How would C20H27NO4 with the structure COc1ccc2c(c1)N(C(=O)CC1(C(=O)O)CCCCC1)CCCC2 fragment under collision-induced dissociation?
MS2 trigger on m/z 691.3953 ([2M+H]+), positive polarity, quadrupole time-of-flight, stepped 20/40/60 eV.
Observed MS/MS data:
77.0397 3
135.0813 8
161.0968 2
300.1953 22
328.1913 51
346.2021 100
CCS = 255.9
